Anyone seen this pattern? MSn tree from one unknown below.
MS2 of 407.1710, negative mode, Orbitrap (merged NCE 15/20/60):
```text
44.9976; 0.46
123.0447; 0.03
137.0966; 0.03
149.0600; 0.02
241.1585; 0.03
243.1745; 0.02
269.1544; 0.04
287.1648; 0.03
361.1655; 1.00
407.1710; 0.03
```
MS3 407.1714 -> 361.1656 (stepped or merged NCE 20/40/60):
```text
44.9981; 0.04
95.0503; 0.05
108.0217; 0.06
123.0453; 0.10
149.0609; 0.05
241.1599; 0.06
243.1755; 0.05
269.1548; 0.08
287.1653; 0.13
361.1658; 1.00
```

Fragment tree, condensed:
C21H27O8- -(CH2O2)-> C20H25O6-
1. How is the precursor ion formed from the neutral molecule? [M+HCOO]-
2. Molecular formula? C20H26O6
3. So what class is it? Prenol lipids
4. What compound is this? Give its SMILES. C=C1C(=O)C23C(=O)OC4CCC(C)(C)C5C(O)OCC45C2CCC1C3O
5. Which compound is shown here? Enmein, 13-deoxy-19-hydroxy-, (19R)-
